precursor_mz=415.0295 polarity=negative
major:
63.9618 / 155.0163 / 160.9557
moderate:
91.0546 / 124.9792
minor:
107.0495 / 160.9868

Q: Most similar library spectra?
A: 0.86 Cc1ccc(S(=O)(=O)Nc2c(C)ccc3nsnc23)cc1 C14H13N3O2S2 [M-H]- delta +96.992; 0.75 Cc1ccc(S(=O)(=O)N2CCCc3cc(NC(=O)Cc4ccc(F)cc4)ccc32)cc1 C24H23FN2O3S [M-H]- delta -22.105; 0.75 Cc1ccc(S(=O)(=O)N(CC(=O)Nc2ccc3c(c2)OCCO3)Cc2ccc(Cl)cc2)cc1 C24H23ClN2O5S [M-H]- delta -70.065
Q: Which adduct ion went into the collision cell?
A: [M-H]-
Q: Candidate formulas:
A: C24H14ClO3P (-0.3 ppm), C17H18Cl2N2O4S (+0.8 ppm), C17H14F2O8S (-2.3 ppm), C14H17N4O5PS2 (-2.5 ppm), C18H19Cl2FN2S2 (+4.1 ppm); 152 CHNOPSFCl formulas within 5 ppm
Q: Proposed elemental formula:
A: C17H18Cl2N2O4S
Q: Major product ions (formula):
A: 91.0546 C7H7-, 63.9618 O2S-
Q: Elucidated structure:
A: Cc1ccc(S(=O)(=O)NNC(=O)CCCOc2ccc(Cl)cc2Cl)cc1
Q: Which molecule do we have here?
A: N'-[4-(2,4-dichlorophenoxy)butanoyl]-4-methylbenzenesulfonohydrazide
Q: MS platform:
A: Orbitrap ID-X
Q: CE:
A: NCE 60
